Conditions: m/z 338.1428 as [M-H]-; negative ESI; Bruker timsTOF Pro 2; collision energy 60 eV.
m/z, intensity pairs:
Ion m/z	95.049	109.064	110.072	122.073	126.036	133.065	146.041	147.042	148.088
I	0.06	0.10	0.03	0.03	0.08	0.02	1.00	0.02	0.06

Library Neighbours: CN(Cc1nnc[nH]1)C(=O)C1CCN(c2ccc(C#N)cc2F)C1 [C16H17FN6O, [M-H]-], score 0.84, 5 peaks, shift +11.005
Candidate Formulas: C18H18FN5O (+1.6 ppm), C10H19F6N5O (+2.1 ppm), C7H21ClF3N9O (-2.6 ppm), C10H22FN7O3S (+3.5 ppm), C13H18F5N5 (+5.4 ppm); 42 CHNOPSFCl formulas within 10 ppm
Formula: C18H18FN5O
Smiles: CCc1nc2n(n1)CC(NC(=O)c1cnc3ccc(F)cc3c1)CC2
Name: N-{2-ethyl-5H,6H,7H,8H-[1,2,4]triazolo[1,5-a]pyridin-6-yl}-6-fluoroquinoline-3-carboxamide
